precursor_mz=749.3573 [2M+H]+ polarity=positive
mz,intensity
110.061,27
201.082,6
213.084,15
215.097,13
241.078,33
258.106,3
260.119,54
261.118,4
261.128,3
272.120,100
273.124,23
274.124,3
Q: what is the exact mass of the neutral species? 374.1754
Determine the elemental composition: C19H23FN4O3
Best-matching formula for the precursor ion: C38H47F2N8O6+
double_bond_equivalents: 10
What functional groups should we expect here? amide, lactam, methoxy, benzene ring, pyrazole, aryl fluoride
Output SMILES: COC(C)C(=O)NCC1CC(=O)N(C)C1c1cnn(-c2ccc(F)cc2)c1
Instrument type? Bruker timsTOF Pro 2
CE: 60 eV
Collision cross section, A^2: 293.2
